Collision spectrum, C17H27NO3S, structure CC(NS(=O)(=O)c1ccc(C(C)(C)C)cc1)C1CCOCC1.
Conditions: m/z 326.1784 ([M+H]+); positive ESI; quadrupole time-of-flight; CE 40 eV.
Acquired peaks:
+++, above 30% of base peak: 133.1020 [C10H13+], 95.0861 [C7H11+], 105.0711
++, 5-30%: 197.0634 [C10H13O2S+], 161.1079, 113.0972 [C7H13O+], 91.0544, 69.0699 [C5H9+], 67.0549 [C5H7+], 93.0707 [C7H9+], 83.0857 [C6H11+]
+, below 5%: 71.0492 [C4H7O+], 131.0867 [C10H11+]
CCS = 178.2
